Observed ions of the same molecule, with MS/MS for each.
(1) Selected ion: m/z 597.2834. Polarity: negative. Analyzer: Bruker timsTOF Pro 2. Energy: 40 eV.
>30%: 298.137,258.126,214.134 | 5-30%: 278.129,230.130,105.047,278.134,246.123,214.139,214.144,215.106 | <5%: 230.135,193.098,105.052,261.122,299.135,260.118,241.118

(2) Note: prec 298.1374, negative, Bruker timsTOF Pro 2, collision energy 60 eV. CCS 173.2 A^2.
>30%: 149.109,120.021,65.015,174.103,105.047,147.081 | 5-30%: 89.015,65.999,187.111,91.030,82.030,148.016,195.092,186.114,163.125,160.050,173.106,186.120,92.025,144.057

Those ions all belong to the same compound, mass 299.1453 from 597.2834 as [2M-H]-, 299.1447 from 298.1374 as [M-H]-.
Question: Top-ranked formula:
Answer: C14H19F2N3O2
Question: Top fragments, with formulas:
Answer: from the [M-H]- precursor, 174.103 C10H12N3-, 149.109 C9H13N2-, 120.021 C5H2N3O-, 91.030 C5H3N2-, 82.030 C4H4NO-
Question: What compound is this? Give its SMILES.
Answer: O=C(c1cc(C2CCCCC2)n[nH]1)N1CC(O)(C(F)F)C1
